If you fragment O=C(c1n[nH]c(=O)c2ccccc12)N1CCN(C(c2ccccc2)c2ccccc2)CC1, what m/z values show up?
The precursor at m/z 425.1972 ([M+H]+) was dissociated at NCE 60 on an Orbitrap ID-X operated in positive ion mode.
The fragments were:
intense (above 30% of base peak):
167.085 [C13H11+]
moderate (5-30%):
165.070 [C13H9+] 152.062 166.078 [C13H10+]
